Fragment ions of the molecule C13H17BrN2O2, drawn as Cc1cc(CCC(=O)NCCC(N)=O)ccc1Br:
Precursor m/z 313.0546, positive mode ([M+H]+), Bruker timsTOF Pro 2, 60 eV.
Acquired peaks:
strong (>30%): 103.055 104.062 117.071 118.078 182.981
medium (5-30%): 72.044 77.039 78.046 91.055 115.055 198.996
Ion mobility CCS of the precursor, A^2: 160.2
